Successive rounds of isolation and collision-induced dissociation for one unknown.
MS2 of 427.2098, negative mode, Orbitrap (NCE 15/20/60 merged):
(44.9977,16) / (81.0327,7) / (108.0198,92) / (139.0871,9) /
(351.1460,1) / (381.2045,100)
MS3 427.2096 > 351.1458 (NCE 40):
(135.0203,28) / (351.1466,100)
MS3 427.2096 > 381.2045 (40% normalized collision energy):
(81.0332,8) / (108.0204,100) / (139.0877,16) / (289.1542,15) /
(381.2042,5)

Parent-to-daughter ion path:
C21H27N6O4- -(CH2O2)-> C20H25N6O2-
So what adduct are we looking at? [M+HCOO]-. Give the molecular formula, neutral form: C20H26N6O2. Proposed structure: N(C(=O)C1CCCN(C(=O)N2CCCC2)C1)c1cnn(Cc2ccncc2)c1.
